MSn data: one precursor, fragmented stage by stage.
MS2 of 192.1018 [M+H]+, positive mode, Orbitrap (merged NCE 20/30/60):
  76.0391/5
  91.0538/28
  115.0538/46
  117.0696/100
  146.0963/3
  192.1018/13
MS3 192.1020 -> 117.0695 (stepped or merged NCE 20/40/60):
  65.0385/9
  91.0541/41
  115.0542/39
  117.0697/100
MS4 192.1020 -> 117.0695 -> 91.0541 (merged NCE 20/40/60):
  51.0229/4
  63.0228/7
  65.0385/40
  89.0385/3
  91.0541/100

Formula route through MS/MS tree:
C11H14NO2+ -(C2H5NO2)-> C9H9+ -(C2H2)-> C7H7+
Q: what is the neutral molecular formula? C11H13NO2. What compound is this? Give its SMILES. O=C(O)CNC1Cc2ccccc2C1.
